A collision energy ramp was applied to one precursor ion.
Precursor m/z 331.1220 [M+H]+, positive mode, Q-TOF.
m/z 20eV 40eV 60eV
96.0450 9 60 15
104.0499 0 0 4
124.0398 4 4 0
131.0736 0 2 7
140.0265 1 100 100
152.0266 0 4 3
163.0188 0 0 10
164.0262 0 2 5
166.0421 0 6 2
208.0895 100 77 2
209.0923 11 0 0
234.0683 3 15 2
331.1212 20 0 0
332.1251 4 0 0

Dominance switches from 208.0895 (C12H15ClN+) to 140.0265 (C7H7ClN+) across the collision energy range.
- Which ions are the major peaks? 234.0683 C13H13ClNO+; 208.0895 C12H15ClN+; 140.0265 C7H7ClN+; 96.0450 C5H6NO+
- Chemical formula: C18H19ClN2O2
- SMILES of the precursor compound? Cc1cc(CC(=O)N2CC3(CCCC3)c3cccc(Cl)c32)no1
- Which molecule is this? 1-{7'-chloro-1',2'-dihydrospiro[cyclopentane-1,3'-indol]-1'-yl}-2-(5-methyl-1,2-oxazol-3-yl)ethan-1-one
